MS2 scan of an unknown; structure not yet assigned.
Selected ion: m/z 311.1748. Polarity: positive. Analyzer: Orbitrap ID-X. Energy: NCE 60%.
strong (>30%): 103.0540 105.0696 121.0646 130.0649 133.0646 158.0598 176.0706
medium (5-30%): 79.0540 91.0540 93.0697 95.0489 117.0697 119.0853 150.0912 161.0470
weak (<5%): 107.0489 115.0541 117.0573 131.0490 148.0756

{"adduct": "[M+H]+", "formula": "C19H22N2O2", "smiles": "Cc1cccc(CCNC(=O)N2CCc3ccc(O)cc3C2)c1"}
